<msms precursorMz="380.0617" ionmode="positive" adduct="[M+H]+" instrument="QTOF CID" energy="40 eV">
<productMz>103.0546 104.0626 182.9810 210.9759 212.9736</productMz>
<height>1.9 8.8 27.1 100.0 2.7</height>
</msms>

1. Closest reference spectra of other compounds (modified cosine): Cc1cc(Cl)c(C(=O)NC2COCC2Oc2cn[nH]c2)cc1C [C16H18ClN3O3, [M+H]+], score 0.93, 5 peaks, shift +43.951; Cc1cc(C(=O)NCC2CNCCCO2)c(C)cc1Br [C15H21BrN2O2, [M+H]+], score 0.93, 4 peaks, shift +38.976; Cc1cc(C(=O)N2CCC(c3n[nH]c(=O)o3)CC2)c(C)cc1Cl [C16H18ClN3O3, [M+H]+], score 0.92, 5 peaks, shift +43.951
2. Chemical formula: C16H18BrN3O3
3. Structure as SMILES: Cc1cc(C)c(Br)c(C(=O)N2CC(O)CC2c2nc(C)no2)c1
